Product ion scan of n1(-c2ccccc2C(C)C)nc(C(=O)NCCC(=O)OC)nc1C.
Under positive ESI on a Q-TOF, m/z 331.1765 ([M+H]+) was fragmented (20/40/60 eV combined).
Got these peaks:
major [>30%] | 228.1147 245.1408 331.1771
moderate [5-30%] | 91.0549 158.0972 246.1318 257.1407 299.1510
Ion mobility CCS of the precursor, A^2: 182.6
